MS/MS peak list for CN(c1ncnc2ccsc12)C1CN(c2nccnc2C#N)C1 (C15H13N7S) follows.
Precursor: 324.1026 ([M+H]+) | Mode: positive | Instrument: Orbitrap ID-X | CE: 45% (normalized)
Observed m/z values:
94.0400 / 3%; 131.0353 / 4%; 132.0557 / 2%; 149.0458 / 3%; 151.0324 / 100%; 159.0666 / 21%; 166.0435 / 8%; 189.0366 / 3%; 190.0435 / 5%; 192.0591 / 55%; 324.1028 / 3%
